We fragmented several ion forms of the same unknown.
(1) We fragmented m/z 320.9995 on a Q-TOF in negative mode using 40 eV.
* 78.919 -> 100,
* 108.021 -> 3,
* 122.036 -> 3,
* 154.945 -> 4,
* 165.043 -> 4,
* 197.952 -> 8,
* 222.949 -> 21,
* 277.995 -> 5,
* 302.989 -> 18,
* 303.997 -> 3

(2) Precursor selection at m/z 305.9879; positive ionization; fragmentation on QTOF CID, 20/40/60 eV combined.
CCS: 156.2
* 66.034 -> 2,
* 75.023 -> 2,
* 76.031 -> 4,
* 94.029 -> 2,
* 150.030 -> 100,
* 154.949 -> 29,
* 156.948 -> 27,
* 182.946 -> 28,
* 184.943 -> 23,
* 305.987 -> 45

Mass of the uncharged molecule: 322.0068 from 320.9995 as [M-H]-; 322.0072 from 305.9879 as [M+H-NH3]+.
- Proposed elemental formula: C12H11BrN4O2
- Fragment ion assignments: from the [M-H]- precursor, 303.997 C12H9BrN4O-, 302.989 C12H8BrN4O-, 277.995 C11H9BrN3O-, 165.043 C6H5N4O2-, 78.919 Br-
- Molecular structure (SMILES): Cn1cc(C(N)=O)c(NC(=O)c2ccc(Br)cc2)n1
